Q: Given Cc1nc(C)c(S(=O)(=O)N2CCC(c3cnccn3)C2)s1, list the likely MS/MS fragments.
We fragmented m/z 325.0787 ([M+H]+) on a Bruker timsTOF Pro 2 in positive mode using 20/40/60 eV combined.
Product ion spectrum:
Tall [over 30%]	212.0497 [C8H10N3O2S+] / 325.0796 [C13H17N4O2S2+]
Medium [5 to 30%]	70.9962 / 107.0609 [C6H7N2+] / 112.0223 [C5H6NS+] / 113.0300 [C5H7NS+] / 119.0610 [C7H7N2+] / 121.0767 [C7H9N2+] / 148.0877 [C8H10N3+] / 175.9845 [C5H6NO2S2+]
Short [up to 5%]	81.0457 [C4H5N2+] / 92.0501 [C6H6N+] / 93.0467 / 114.0374 [C5H8NS+] / 220.0911
CCS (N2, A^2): 169.2
